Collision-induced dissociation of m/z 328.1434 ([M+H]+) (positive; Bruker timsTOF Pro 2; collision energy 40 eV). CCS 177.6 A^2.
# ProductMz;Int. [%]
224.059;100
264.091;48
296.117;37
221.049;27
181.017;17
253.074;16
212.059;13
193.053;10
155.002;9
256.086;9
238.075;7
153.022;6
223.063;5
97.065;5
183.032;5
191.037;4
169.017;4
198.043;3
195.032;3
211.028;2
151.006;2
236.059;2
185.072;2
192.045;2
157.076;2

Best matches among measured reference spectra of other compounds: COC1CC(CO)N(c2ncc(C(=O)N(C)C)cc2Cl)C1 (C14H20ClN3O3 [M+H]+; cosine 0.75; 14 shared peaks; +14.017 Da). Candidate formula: C15H22ClN3O3. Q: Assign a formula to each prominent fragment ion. 296.117 C14H19ClN3O2+; 264.091 C13H15ClN3O+; 253.074 C12H14ClN2O2+; 224.059 C10H11ClN3O+; 221.049 C11H10ClN2O+; 212.059 C9H11ClN3O+; 193.053 C10H10ClN2+; 181.017 C8H6ClN2O+. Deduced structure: COCC1CC(OC)CN1c1ncc(C(=O)N(C)C)cc1Cl.
